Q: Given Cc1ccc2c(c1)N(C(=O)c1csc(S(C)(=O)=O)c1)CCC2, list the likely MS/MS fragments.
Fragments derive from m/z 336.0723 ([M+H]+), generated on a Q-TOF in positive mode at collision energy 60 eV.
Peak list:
200.053:6[C12H10NS+] 190.965:12 188.968:100[C6H5O3S2+] 174.988:5 146.097:6[C10H12N+] 146.061:23[C9H8NO+] 132.081:5[C9H10N+] 131.074:8[C9H9N+] 130.066:4[C9H8N+] 125.977:4 120.082:34[C8H10N+] 116.050:4[C8H6N+] 109.983:95[C5H2OS+] 97.983:7 91.055:14[C7H7+] 84.974:4 81.987:51[C4H2S+] 69.988:4 68.980:14
CCS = 173.4
